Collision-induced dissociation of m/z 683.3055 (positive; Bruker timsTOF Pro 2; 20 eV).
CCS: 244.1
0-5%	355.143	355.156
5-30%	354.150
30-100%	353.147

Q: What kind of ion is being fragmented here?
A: [2M+Na]+
Q: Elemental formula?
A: C18H22N2O4
Q: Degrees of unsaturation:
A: 9
